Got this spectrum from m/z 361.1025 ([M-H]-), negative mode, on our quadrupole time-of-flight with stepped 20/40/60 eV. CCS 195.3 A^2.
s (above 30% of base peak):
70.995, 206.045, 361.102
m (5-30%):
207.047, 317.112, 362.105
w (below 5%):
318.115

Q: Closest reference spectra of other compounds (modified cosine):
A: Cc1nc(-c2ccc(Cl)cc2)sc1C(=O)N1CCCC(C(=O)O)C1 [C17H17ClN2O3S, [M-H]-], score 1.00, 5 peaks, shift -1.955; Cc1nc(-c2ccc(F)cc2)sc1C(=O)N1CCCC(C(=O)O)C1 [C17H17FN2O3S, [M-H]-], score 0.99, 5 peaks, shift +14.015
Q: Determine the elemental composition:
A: C18H19FN2O3S
Q: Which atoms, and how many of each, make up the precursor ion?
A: C18H18FN2O3S-
Q: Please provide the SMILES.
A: Cc1nc(Cc2ccc(F)cc2)sc1C(=O)N1CCCC(C(=O)O)C1
Q: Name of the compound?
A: 1-{2-[(4-fluorophenyl)methyl]-4-methyl-1,3-thiazole-5-carbonyl}piperidine-3-carboxylic acid
